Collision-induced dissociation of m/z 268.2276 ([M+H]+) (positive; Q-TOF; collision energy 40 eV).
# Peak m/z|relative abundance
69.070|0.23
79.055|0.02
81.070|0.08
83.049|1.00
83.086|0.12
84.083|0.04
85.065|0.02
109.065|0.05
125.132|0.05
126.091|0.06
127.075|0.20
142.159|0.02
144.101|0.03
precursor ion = C16H30NO2+
formula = C16H29NO2
rdbe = 3
groups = amide
smiles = CC1CC(C)(C)CCC1NC(=O)CC1CCOCC1
